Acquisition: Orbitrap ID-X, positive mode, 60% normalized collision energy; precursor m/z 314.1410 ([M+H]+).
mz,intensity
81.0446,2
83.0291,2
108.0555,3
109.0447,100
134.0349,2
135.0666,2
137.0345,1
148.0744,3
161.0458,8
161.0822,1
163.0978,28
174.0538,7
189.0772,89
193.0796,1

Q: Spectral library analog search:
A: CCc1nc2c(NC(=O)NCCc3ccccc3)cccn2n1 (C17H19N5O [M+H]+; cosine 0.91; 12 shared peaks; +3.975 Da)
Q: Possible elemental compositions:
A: C16H16FN5O (-0.5 ppm), C15H23NO4S (-3.4 ppm), C13H22F3NO2S (+4.4 ppm); 17 CHNOPSFCl formulas within 5 ppm
Q: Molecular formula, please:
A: C16H16FN5O
Q: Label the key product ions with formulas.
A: 189.0772 C9H9N4O+; 174.0538 C8H6N4O+; 163.0978 C8H11N4+; 161.0458 C7H5N4O+; 109.0447 C7H6F+
Q: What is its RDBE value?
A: 11
Q: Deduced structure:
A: CCc1nc2c(NC(=O)NCc3ccc(F)cc3)cccn2n1
Q: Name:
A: 3-{2-ETHYL-[1,2,4]TRIAZOLO[1,5-A]PYRIDIN-8-YL}-1-[(4-FLUOROPHENYL)METHYL]UREA
